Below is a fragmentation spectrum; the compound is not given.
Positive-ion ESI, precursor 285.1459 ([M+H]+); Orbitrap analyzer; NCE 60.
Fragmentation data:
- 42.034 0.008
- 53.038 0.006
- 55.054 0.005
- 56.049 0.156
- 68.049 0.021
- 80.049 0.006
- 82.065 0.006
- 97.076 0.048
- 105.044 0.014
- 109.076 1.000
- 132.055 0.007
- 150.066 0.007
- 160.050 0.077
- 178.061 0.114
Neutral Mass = 284.1386
Precursor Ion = C14H17N6O+
Formula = C14H16N6O
Rdbe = 10
Smiles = Cc1ccn2ncc(C(=O)NCc3cnn(C)c3C)c2n1
